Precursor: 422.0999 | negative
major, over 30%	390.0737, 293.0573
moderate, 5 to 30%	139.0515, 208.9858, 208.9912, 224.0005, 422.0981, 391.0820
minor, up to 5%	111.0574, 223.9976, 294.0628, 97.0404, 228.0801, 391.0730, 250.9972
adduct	[M-H]-
formula	C16H20F3N3O5S
groups	amide; methoxy; sulfonamide; carbamate; benzene ring; piperazine; trifluoromethyl
smiles	COC(=O)NC(C)C(=O)N1CCN(S(=O)(=O)c2cccc(C(F)(F)F)c2)CC1
instrument	Bruker timsTOF Pro 2
collision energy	stepped 20/40/60 eV
ccs	186.6
